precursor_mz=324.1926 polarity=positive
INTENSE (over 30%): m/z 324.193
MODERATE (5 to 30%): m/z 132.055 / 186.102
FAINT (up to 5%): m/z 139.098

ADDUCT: [M+H]+
FORMULA: C17H21N7
FRAGMENTS: 186.102 C11H12N3+; 132.055 C7H6N3+
SMILES: CN(C)c1cc(NC2CCN(c3cc(C#N)ccn3)CC2)ncn1
NAME: 2-(4-{[6-(dimethylamino)pyrimidin-4-yl]amino}piperidin-1-yl)pyridine-4-carbonitrile
INSTRUMENT: Orbitrap ID-X
COLLISION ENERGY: 20% (normalized)
